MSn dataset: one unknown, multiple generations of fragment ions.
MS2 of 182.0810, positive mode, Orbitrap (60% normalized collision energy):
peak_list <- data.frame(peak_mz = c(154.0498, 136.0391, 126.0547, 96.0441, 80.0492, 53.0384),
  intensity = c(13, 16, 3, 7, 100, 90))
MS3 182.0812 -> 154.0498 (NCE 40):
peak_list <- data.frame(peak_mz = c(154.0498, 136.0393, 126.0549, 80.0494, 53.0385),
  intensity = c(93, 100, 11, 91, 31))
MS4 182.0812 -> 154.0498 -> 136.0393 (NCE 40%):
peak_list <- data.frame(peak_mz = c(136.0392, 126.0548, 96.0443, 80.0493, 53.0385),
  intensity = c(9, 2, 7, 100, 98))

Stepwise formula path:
C9H12NO3+ -(C2H4)-> C7H8NO3+ -(H2O)-> C7H6NO2+
adduct	[M+H]+
formula	C9H11NO3
smiles	c1(C)ccnc(OCC)c1C(=O)O
